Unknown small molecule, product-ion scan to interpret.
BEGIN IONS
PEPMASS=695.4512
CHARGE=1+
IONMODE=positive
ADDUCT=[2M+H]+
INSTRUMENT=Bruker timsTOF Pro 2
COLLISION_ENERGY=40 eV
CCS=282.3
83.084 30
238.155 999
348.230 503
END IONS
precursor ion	C38H59N6O6+
formula	C19H29N3O3
rdbe	7
groups	amide, piperazine
smiles	CCC(C)c1cc(C(=O)N2CCN(C(=O)CC3CCCC3)CC2)on1
